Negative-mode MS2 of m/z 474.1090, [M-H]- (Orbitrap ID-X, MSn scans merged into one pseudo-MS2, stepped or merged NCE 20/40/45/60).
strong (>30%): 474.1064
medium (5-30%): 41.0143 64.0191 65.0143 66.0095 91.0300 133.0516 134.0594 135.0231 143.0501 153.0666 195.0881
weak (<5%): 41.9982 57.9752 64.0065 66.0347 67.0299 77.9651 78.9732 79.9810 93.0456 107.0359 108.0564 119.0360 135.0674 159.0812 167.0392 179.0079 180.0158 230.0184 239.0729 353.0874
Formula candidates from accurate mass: C20H27ClNO8P (0.0 ppm), C18H23F2N5O4S2 (+0.7 ppm), C14H24Cl2FN7O6 (+2.9 ppm), C22H23Cl2N5O3 (-3.2 ppm), C13H25Cl2FN9O3P (-3.4 ppm); 183 CHNOPSFCl formulas within 5 ppm
Which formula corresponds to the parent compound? C18H23F2N5O4S2
Note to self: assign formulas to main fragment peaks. 135.0231 C3H7N2O2S-, 78.9732 HNO2S-, 77.9651 NO2S-, 57.9752 CNS-
Rings/DBs: 9
Annotated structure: CC(Nc1cc(NS(=O)(=O)N2CCC2)nc(SCc2cccc(F)c2F)n1)C(O)CO
